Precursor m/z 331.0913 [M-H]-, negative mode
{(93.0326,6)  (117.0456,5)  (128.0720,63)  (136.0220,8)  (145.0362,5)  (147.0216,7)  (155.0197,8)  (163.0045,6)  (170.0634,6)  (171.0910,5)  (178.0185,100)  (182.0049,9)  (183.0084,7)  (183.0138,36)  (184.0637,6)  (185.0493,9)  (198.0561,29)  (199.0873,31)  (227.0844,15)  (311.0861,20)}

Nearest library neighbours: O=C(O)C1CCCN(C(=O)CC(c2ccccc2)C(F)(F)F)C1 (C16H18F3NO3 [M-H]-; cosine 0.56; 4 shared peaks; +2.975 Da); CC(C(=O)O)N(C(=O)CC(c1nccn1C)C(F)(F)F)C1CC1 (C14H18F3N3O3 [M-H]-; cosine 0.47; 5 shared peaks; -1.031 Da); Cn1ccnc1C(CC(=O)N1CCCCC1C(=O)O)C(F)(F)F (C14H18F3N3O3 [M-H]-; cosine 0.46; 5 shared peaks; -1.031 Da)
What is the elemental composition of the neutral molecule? C14H15F3N2O4
What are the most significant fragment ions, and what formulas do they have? 199.0873 C12H11N2O-; 198.0561 C12H8NO2-; 183.0138 C8H3F2NO2-; 178.0185 C8H3FN2O2-; 128.0720 C6H10NO2-
Please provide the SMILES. O=C(O)C1CCN(C(=O)c2ncccc2OCC(F)(F)F)CC1
Instrument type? Bruker timsTOF Pro 2
Collision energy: 40 eV
CCS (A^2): 185.6
